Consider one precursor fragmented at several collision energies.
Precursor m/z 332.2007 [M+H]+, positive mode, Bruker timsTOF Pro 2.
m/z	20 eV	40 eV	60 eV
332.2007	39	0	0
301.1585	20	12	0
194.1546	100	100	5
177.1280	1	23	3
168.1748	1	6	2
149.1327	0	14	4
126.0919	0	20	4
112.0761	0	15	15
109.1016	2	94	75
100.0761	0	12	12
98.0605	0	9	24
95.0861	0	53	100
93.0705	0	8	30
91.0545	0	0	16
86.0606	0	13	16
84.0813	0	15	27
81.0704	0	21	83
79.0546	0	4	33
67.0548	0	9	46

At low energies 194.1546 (C12H20NO+) dominates the spectrum; 95.0861 (C7H11+) does so at high energies.
- Elemental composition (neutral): C15H29N3O3S
- Structure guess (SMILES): CNS(=O)(=O)CCNC(=O)N1CCCC2(CCCCC2)CC1
